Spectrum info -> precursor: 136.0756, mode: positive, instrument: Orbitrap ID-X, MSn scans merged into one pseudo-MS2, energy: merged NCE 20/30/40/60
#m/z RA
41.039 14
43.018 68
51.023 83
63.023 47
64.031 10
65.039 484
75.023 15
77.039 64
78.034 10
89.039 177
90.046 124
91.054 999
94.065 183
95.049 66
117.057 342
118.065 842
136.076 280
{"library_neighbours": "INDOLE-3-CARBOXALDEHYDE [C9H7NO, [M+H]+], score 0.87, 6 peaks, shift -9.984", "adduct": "[M+H]+", "candidate_formulas": "C8H9NO (-0.7 ppm)", "formula": "C8H9NO", "fragments": "118.065 C8H8N+, 117.057 C8H7N+, 94.065 C6H8N+, 91.054 C7H7+, 90.046 C7H6+, 89.039 C7H5+, 77.039 C6H5+, 43.018 C2H3O+", "class": "Organic oxygen compounds > Organooxygen compounds > Carbonyl compounds", "name": "2'-Aminoacetophenone", "smiles": "CC(=O)c1ccccc1N", "reported_from": "Vitis vinifera, Castanopsis cuspidata"}
